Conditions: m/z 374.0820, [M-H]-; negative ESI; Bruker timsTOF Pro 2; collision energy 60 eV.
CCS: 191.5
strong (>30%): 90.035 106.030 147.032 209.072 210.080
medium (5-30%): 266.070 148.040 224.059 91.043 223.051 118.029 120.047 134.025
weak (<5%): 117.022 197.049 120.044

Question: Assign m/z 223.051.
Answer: C13H7N2O2-
Question: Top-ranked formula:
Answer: C17H17N3O5S
Question: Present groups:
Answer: amide, lactam, sulfonamide, benzene ring
Question: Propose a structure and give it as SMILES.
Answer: CN(C)S(=O)(=O)c1cccc(NC(=O)c2ccc3c(c2)OCC(=O)N3)c1
